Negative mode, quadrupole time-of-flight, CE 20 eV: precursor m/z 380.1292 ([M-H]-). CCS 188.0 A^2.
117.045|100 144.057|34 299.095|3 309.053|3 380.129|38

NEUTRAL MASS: 381.1356
FORMULA: C20H20ClN5O
PRECURSOR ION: C20H19ClN5O-
FRAGMENTS: 144.057 C8H6N3-
GROUPS: amide, aniline nitrogen, benzene ring, pyrrolidine, aryl chloride
SMILES: O=C(c1cc(Cl)ccc1NCc1ncnn1-c1ccccc1)N1CCCC1
